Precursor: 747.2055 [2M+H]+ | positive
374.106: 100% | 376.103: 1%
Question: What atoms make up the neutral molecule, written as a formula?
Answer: C19H19NO5S
Question: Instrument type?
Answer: Bruker timsTOF Pro 2
Question: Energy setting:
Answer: 20 eV
Question: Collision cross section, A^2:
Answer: 264.3
